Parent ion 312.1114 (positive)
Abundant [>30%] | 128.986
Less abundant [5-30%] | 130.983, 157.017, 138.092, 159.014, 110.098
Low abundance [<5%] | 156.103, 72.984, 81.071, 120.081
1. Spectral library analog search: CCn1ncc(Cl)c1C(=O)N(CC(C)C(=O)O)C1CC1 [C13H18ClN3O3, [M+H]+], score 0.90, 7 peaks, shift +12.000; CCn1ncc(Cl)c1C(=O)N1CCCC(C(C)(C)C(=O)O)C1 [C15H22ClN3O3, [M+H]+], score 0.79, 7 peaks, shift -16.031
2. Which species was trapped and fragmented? [M+H]+
3. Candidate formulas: C14H18ClN3O3 (+1.5 ppm), C10H19FN3O5P (-1.6 ppm), C13H18N3O4P (+2.0 ppm), C12H14FN5O4 (+3.7 ppm), C9H19Cl2N7O (+4.2 ppm); 40 CHNOPSFCl formulas within 10 ppm
4. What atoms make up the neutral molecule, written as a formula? C14H18ClN3O3
5. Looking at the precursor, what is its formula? C14H19ClN3O3+
6. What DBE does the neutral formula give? 7
7. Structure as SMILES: C1(C(=O)O)CN(C(=O)c2c(Cl)cnn2CC)CC1C1CC1
8. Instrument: Bruker timsTOF Pro 2
9. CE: 40 eV
10. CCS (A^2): 168.3
